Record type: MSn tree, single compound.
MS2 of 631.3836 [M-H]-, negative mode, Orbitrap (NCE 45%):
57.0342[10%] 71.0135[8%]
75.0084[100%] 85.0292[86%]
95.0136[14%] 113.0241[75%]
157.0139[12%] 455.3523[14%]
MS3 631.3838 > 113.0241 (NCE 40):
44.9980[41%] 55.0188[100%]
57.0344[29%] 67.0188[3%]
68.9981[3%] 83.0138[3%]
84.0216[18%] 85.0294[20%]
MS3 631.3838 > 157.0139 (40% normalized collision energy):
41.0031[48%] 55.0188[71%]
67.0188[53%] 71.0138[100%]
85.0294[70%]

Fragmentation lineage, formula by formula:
C36H55O9- -(C31H50O6)-> C5H5O3-
C36H55O9- -(C30H50O4)-> C6H5O5-
Composition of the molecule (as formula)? C36H56O9. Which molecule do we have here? Calenduloside E. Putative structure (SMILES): CC1(C)CCC2(C(=O)O)CCC3(C)C(=CCC4C5(C)CCC(OC6OC(C(=O)O)C(O)C(O)C6O)C(C)(C)C5CCC43C)C2C1. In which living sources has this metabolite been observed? Hedera taurica, Aralia elata, among others.
